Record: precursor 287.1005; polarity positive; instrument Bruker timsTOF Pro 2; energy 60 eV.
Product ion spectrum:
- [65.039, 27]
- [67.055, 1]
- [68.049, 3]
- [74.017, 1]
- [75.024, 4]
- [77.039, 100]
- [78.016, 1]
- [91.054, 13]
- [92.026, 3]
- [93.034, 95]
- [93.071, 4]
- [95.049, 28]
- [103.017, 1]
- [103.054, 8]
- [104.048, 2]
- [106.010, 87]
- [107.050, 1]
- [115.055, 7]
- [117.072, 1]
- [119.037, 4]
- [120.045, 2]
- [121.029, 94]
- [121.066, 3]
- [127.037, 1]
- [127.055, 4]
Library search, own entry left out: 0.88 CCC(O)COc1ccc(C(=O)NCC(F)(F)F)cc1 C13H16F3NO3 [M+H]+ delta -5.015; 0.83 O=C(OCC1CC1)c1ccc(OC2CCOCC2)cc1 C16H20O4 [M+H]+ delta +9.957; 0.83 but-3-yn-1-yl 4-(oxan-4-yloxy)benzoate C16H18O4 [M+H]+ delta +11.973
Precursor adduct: [M+H]+
Identify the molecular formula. C13H13F3N2O2
Connectivity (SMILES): N#CCCCOc1ccc(C(=O)NCC(F)(F)F)cc1
